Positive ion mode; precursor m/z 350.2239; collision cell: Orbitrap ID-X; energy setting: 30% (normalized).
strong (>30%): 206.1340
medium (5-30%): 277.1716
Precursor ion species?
[M+H]+
Formula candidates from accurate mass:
C19H28FN3O2 (+0.2 ppm), C20H32NO2P (-1.3 ppm), C12H28FN9S (-1.8 ppm), C21H32ClNO (-1.8 ppm), C12H25F2N9O (+4.6 ppm); 11 CHNOPSFCl formulas within 5 ppm
Predicted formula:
C19H28FN3O2
For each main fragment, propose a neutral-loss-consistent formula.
277.1716 C16H22FN2O+, 206.1340 C13H17FN+
SMILES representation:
CC(NC(=O)CN1CCC(Cc2cccc(F)c2)CC1)C(=O)N(C)C
